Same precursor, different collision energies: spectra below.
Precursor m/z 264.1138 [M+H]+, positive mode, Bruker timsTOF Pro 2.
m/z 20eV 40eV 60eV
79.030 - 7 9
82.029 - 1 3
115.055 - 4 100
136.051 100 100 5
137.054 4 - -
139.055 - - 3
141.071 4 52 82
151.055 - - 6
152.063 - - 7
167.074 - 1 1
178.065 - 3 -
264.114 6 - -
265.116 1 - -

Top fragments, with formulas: 141.071 C11H9+; 136.051 C6H6N3O+
Identify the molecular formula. C16H13N3O
2D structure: CNc1oc(Cc2cccc3ccccc23)nc1C#N
